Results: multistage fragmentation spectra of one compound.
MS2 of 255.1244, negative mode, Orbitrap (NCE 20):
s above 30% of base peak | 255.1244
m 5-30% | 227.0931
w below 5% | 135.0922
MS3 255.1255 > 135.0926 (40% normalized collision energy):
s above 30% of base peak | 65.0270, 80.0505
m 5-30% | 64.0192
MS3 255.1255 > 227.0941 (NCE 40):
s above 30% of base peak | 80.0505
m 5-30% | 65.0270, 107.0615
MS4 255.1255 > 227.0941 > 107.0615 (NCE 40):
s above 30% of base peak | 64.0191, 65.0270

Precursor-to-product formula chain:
C14H15N4O- -(C6H4N2O)-> C8H11N2-
C14H15N4O- -(C2H4)-> C12H11N4O- -(C6H4N2O)-> C6H7N2-
adduct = [M-H]-
formula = C14H16N4O
smiles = n1(C)ncc(C2CCC2)c1C(=O)Nc1ccncc1
